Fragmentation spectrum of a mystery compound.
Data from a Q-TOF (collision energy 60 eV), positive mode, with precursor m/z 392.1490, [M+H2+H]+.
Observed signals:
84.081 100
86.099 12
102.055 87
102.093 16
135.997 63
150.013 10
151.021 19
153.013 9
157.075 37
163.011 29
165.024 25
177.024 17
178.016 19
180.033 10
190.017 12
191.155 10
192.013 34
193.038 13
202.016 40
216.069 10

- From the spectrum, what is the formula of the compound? C18H20ClN5O3
- Report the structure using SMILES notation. CCOCC1CN(C(=O)Nc2ccn(-c3ccc(Cl)cc3C#N)n2)CCO1
